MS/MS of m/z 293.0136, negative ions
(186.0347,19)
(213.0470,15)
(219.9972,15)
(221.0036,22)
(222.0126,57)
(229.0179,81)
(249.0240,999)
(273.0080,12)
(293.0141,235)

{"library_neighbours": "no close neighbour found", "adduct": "[M-H]-", "neutral_mass": "294.0207", "candidate_formulas": "C13H8ClFN2O3 (+0.4 ppm), C5H10Cl2F2N6O2 (-0.5 ppm), C7H11F4N2O2PS (-2.1 ppm), C8H17Cl2FN2S2 (+4.9 ppm); 70 CHNOPSFCl formulas within 10 ppm", "formula": "C13H8ClFN2O3", "name": "3-(5-chloropyridine-2-amido)-4-fluorobenzoic acid", "smiles": "C(=O)(O)c1ccc(F)c(NC(=O)c2ccc(Cl)cn2)c1", "instrument": "Bruker timsTOF Pro 2", "collision_energy": "stepped 20/40/60 eV", "ccs": "240.2"}
